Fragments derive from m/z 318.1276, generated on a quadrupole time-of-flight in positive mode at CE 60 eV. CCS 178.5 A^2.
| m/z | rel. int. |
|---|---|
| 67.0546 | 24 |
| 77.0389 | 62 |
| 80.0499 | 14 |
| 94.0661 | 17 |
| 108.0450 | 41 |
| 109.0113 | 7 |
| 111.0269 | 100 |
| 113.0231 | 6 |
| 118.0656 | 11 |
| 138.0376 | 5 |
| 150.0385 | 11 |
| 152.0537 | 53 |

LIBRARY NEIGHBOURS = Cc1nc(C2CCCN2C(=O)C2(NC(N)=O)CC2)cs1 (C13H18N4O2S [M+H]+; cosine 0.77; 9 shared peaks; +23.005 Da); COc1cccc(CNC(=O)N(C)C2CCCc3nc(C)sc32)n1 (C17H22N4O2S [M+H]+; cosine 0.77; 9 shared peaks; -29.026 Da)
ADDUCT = [M+H]+
NEUTRAL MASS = 317.1198
FORMULA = C16H19N3O2S
SMILES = C1CCC(N(C)C(=O)c2cc(C)cc(O)n2)c2sc(C)nc21
NAME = 6-hydroxy-N,4-dimethyl-N-(2-methyl-4,5,6,7-tetrahydro-1,3-benzothiazol-7-yl)pyridine-2-carboxamide
